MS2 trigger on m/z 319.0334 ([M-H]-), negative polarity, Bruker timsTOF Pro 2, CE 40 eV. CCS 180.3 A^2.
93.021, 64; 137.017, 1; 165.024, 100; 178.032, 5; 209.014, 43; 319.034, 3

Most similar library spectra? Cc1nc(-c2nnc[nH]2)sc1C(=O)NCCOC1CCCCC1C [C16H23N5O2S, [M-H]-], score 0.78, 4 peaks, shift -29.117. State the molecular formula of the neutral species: C13H12N4O2S2. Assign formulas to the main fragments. 209.014 C7H5N4O2S-, 165.024 C6H5N4S-. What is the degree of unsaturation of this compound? 10. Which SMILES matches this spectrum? Cc1nc(-c2nnc[nH]2)sc1C(=O)OCCc1cccs1.
